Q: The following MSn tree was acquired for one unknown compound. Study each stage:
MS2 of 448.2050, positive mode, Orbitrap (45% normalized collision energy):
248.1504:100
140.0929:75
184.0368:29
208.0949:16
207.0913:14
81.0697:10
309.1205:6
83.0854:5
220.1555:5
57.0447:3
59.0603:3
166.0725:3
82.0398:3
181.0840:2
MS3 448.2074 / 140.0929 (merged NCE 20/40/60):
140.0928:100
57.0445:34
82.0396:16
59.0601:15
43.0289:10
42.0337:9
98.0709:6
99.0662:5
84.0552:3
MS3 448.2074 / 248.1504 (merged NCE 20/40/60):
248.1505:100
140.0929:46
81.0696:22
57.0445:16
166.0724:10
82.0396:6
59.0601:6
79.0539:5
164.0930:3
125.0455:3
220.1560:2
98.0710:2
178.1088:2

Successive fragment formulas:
C21H25F3N7O+, minus C16H15F3N2O gives C5H10N5+
C21H25F3N7O+, minus C9H7F3N2 gives C12H18N5O+
{"adduct": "[M+H]+", "formula": "C21H24F3N7O", "smiles": "CNc1nc(C)nc(NC2CCCC(C(=O)NCc3ccc(C#N)cc3C(F)(F)F)C2)n1"}
